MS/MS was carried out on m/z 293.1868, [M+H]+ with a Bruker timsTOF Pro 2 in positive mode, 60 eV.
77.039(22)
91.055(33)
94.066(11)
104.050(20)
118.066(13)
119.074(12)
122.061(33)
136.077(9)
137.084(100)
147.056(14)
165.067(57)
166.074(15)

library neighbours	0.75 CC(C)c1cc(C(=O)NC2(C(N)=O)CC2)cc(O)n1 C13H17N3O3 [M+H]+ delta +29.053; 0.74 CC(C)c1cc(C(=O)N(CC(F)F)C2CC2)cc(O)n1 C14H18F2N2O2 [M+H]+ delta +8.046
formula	C16H24N2O3
precursor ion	C16H25N2O3+
smiles	COC(C)(CNC(=O)c1cc(O)nc(C(C)C)c1)C1CC1
name	N-(2-cyclopropyl-2-methoxypropyl)-2-hydroxy-6-(propan-2-yl)pyridine-4-carboxamide
